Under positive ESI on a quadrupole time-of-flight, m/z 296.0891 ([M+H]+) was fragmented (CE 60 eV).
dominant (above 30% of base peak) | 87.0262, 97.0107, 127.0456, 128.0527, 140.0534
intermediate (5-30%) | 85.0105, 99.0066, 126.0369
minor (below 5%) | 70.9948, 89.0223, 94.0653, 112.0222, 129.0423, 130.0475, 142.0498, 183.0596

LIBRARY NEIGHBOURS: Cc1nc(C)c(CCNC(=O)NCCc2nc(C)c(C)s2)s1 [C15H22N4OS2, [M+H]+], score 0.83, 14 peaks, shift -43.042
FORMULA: C13H17N3OS2
FRAGMENTS: 140.0534 C7H10NS+, 128.0527 C6H10NS+, 127.0456 C6H9NS+, 126.0369 C6H8NS+, 97.0107 C5H5S+
RDBE: 7
GROUPS: urea, thiophene, thiazole
SMILES: s1c(CCNC(=O)NCc2cccs2)nc(C)c1C
